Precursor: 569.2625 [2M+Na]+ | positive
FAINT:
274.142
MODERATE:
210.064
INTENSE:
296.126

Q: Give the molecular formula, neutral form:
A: C16H19NO3
Q: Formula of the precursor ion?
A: C32H38N2NaO6+
Q: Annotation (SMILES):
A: CN(C)C(=O)COc1ccc2oc3c(c2c1)CCCC3
Q: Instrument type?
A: Bruker timsTOF Pro 2
Q: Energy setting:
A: 60 eV
Q: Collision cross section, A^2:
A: 237.0
